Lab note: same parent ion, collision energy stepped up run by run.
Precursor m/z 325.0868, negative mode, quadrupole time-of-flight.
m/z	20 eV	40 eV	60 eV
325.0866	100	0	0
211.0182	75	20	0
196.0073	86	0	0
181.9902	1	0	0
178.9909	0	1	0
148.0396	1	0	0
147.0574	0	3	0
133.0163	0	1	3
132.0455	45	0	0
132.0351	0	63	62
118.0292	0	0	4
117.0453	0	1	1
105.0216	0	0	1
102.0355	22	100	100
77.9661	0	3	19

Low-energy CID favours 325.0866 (C14H17N2O5S-), whereas high-energy CID favours 102.0355 (C7H4N-).
- Adduct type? [M-H]-
- Assign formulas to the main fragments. 211.0182 C8H7N2O3S-, 196.0073 C8H6NO3S-, 132.0455 C8H6NO-, 102.0355 C7H4N-, 77.9661 NO2S-
- So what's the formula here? C14H18N2O5S
- Translate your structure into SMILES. COc1cc(C#N)ccc1S(=O)(=O)NC(CC(C)C)C(=O)O
- Identity: (2S)-2-(4-cyano-2-methoxybenzenesulfonamido)-4-methylpentanoic acid
